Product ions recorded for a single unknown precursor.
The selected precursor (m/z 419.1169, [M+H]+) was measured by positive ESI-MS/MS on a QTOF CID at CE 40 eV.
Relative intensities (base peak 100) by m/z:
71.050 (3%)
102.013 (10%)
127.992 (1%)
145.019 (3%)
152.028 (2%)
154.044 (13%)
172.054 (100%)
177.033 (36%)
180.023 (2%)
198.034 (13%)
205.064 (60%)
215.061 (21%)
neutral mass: 418.1087
precursor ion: C17H19F4N4O2S+
fragments: 205.064 C10H9F4+, 172.054 C6H10N3OS+, 102.013 C2H4N3S+, 71.050 C4H7O+
formula: C17H18F4N4O2S
rdbe: 9
groups: urea; benzene ring; trifluoromethyl; aryl fluoride
smiles: C1COC(c2nnc(NC(=O)NC(C)(C)c3ccc(F)c(C(F)(F)F)c3)s2)C1
